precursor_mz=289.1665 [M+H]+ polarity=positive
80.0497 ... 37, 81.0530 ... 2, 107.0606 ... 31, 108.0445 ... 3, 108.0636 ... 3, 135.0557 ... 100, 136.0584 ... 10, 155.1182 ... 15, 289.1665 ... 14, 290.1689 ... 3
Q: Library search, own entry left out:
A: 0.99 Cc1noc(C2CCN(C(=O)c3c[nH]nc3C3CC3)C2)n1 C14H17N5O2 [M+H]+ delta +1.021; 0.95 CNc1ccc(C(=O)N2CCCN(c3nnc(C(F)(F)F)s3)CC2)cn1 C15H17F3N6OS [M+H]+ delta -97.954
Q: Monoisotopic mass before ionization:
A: 288.1586
Q: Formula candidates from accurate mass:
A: C8H20N10S (-0.3 ppm), C10H23F3N4S (-1.1 ppm), C15H20N4O2 (+2.1 ppm), C14H24O6 (+6.7 ppm); 15 CHNOPSFCl formulas within 10 ppm
Q: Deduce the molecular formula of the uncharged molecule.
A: C15H20N4O2
Q: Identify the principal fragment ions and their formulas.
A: 155.1182 C8H15N2O+, 135.0557 C7H7N2O+, 108.0445 C6H6NO+, 107.0606 C6H7N2+, 80.0497 C5H6N+
Q: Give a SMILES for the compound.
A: CN1CC2C(CCCN2C(=O)c2c[nH]nc2C2CC2)C1=O
Q: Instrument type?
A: Bruker timsTOF Pro 2
Q: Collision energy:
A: 20/40/60 eV combined
Q: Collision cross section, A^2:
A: 168.9
